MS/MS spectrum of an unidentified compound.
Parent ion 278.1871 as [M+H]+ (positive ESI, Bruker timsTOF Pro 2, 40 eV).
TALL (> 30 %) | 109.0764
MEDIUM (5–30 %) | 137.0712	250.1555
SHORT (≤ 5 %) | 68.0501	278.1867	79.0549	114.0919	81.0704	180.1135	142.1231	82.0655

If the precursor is [M+H]+, then M = 278.1871 - 1.0073 = 277.1798 Da.
Considering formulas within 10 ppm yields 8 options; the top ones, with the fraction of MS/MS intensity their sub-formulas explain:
C8H23N9S +0.4 ppm, 82%
C15H23N3O2 +2.9 ppm, 96%
C8H20FN9O +8.4 ppm, 81%
Taking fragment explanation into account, C15H23N3O2 ranks highest (+2.9 ppm; RDBE 6).
Fragment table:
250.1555 C13H20N3O2+, loss of ethylene (C2H4)
137.0712 C7H9N2O+, loss of C8H15NO
109.0764 C6H9N2+, loss of C9H15NO2
Matched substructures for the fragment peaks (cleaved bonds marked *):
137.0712 *C(=O)Cc1cn(C)nc1C
109.0764 *Cc1cn(C)nc1C
Our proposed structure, Cc1nn(C)cc1CC(=O)N1CCOCC1C1CCC1, matches the formula C15H23N3O2.
Alternative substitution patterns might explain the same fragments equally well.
